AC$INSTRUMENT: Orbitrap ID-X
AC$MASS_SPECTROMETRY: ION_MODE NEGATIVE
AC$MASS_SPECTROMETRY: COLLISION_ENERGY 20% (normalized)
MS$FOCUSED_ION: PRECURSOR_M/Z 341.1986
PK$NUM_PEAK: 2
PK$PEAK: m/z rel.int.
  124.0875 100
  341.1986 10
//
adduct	[M-H]-
neutral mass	342.2056
candidate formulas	C10H28FN8O2P (+0.6 ppm), C19H26N4O2 (+0.9 ppm), C12H26N10S (-1.1 ppm), C14H29F3N4S (-1.8 ppm), C14H27ClN8 (+3.4 ppm); 18 CHNOPSFCl formulas within 5 ppm
formula	C19H26N4O2
smiles	CCc1cc(NC(=O)N2CCCC2Cc2cccc(OC)c2)n(C)n1
